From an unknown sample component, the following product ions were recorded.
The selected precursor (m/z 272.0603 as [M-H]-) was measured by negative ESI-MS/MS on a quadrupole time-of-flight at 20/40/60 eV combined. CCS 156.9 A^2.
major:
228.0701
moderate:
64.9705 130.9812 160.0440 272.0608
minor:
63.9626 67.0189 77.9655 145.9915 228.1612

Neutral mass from [M-H]-: 272.0603 + 1.0073 = 273.0676 Da.
33 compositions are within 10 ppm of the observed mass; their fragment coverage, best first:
C11H15NO5S +1.8 ppm, 99%
C8H16FNO6S -2.4 ppm, 99%
C9H17F2NO2S2 +2.6 ppm, 99%
C6H16ClN5O3S +4.9 ppm, 99%
C8H13F2NO7 +5.7 ppm, 93%
Parsimony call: C11H15NO5S (+1.8 ppm, RDBE 5) beats C8H16FNO6S, which covers the fragments equally but needs more heteroatom kinds.
Peak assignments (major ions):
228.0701 C10H14NO3S-, loss of carbon dioxide (CO2)
160.0440 C6H10NO2S-, loss of C5H4O3
145.9915 C4H4NO3S-, loss of C7H10O2
130.9812 C4H3O3S-, loss of C7H11NO2
64.9705 HO2S-, loss of C11H13NO3
Explained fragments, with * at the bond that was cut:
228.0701 *C1CC(C)CN(S(=O)(=O)c2ccoc2)C1
160.0440 *C1CC(C)CN(S(*)(=O)=O)C1
145.9915 *N(*)S(=O)(=O)c1ccoc1
130.9812 *S(=O)(=O)c1ccoc1
The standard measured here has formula C11H15NO5S and structure C1(C)CC(C(=O)O)CN(S(=O)(=O)c2ccoc2)C1.
